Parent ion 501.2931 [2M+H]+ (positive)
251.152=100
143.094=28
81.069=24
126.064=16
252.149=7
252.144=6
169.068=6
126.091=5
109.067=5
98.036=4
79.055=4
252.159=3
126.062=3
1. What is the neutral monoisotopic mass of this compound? 250.1430
2. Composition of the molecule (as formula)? C12H18N4O2
3. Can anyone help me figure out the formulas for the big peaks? 251.152 C12H19N4O2+, 143.094 C5H11N4O+, 126.091 C7H12NO+, 126.064 C5H8N3O+, 81.069 C6H9+
4. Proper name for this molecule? (1R,3r,5S)-N-[3-(5-oxo-2,5-dihydro-1H-1,2,4-triazol-3-yl)propyl]bicyclo[3.1.0]hexane-3-carboxamide
5. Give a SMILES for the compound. N(CCCc1nc(=O)[nH][nH]1)C(=O)C1CC2CC2C1
6. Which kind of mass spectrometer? Bruker timsTOF Pro 2
7. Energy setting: stepped 20/40/60 eV
